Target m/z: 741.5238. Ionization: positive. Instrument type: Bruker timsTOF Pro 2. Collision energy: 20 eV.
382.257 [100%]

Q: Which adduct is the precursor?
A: [2M+Na]+
Q: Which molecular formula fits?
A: C20H33N5O
Q: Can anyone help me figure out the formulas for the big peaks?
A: 382.257 C20H33N5NaO+
